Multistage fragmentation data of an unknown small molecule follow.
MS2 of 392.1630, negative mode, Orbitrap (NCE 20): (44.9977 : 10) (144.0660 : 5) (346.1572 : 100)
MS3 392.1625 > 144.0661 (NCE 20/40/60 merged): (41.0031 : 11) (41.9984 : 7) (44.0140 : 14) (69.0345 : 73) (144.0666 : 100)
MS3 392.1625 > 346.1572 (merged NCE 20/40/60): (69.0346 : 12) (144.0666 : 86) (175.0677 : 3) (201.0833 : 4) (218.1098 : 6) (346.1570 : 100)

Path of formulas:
C19H23FN3O5- -(C13H13FN2O2)-> C6H10NO3-
C19H23FN3O5- -(CH2O2)-> C18H21FN3O3-
adduct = [M+HCOO]-
formula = C18H22FN3O3
smiles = Cc1c(C(C)NC(=O)C2(O)CCOCC2)cnn1-c1ccc(F)cc1
